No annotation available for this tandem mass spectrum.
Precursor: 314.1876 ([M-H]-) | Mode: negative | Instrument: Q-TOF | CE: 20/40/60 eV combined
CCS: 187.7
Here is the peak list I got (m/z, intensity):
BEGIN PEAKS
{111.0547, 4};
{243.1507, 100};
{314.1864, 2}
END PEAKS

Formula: C18H25N3O2
Groups: amide; urea; benzene ring; pyrrolidine
Smiles: CCNC(=O)N1CCC(NC(=O)c2ccc(C)c3c2CCC3)C1
